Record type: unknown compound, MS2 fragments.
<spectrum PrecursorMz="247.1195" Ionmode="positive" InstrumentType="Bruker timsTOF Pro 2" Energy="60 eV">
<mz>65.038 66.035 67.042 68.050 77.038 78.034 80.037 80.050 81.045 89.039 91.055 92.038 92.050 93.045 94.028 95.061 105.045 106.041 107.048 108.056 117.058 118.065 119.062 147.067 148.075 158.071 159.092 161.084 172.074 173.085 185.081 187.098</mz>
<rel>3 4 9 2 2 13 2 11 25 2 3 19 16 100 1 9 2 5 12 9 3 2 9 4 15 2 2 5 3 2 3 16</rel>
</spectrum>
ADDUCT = [M+H]+
FORMULA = C12H14N4O2
SMILES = COC(=O)C1CCc2nnc(-c3ccc[nH]3)n2C1
